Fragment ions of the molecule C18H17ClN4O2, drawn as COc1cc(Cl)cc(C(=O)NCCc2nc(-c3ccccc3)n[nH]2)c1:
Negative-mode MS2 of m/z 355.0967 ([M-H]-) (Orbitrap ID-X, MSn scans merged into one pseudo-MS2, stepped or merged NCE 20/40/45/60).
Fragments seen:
41.9984 5.3 <CNO->
115.0428 15.5 <C8H5N->
130.0663 2.7 <C9H8N->
158.0723 100.0 <C9H8N3->
170.0723 9.3 <C10H8N3->
213.0781 3.4 <C11H9N4O->
355.0966 3.1 <C18H16ClN4O2->
